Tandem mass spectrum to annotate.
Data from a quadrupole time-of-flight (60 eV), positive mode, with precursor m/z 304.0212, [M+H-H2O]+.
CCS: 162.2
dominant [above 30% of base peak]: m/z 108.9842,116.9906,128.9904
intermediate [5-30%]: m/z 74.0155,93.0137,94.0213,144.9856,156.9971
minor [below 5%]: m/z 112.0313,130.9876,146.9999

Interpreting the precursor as [M+H-H2O]+ gives M = 304.0212 + 17.0033, i.e. 321.0245 Da.
84 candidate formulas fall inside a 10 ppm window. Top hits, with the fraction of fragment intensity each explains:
C7H10F3N3O6S +0.8 ppm, 100%
C10H7ClF3N5O2 +1.4 ppm, 100%
C9H7F3N5O3P +2.0 ppm, 100%
C7H8ClF4N5O3 -2.2 ppm, 100%
C12H13ClFNO4S +2.2 ppm, 100%
Both C12H13ClFNO4S and C7H10F3N3O6S annotate the same product ions, yet the formula is C12H13ClFNO4S (+2.2 ppm, RDBE 6).
Interpretation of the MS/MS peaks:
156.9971 C6H5O3S+, loss of C6H7ClFN
128.9904 C6H3ClF+, loss of C6H9NO3S
108.9842 C6H2Cl+, loss of C6H10FNO3S
94.0213 C6H3F+, loss of C6H9ClNO3S
93.0137 C6H2F+, loss of C6H10ClNO3S
74.0155 C6H2+, loss of C6H10ClFNO3S
Portions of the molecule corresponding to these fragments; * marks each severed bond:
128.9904 *c1ccc(F)cc1Cl
108.9842 *c1ccc(*)c(Cl)c1
94.0213 *c1ccc(F)cc1*
93.0137 *c1ccc(F)cc1*
All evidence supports C12H13ClFNO4S with the connectivity O=C(O)C1CCC(NS(=O)(=O)c2ccc(F)cc2Cl)C1.
